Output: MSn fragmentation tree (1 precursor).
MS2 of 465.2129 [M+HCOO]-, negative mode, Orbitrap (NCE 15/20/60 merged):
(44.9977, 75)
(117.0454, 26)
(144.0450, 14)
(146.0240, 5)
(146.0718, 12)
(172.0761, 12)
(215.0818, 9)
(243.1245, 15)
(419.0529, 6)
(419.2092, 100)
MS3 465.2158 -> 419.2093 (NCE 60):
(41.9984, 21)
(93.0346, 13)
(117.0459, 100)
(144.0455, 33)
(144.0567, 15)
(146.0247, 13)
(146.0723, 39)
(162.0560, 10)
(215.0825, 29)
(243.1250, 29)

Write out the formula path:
C25H29N4O5- -(CH2O2)-> C24H27N4O3-
1. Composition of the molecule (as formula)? C24H28N4O3
2. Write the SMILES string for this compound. C(=O)(c1ccccc1OCC)N1CCCC1C(=O)NCc1nc2ccccc2n1CC
